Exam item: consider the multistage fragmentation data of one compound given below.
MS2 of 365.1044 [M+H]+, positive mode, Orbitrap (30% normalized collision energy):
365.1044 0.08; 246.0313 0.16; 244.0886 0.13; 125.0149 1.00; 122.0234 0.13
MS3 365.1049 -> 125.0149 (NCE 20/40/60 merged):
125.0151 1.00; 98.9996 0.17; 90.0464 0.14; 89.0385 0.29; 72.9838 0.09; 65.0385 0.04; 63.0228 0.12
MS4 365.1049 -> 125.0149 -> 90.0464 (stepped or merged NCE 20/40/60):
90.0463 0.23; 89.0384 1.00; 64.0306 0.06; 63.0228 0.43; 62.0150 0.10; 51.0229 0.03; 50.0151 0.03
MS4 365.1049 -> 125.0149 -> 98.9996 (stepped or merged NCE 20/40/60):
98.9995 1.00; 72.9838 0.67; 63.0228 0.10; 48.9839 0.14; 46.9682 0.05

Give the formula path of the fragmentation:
C21H18ClN2O2+ -(C14H12N2O2)-> C7H6Cl+ -(Cl)-> C7H6+
C21H18ClN2O2+ -(C14H12N2O2)-> C7H6Cl+ -(C2H2)-> C5H4Cl+
Formula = C21H17ClN2O2
Smiles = O=C(c1ccc(=O)n(Cc2ccccc2Cl)c1)N1CCc2ccccc21
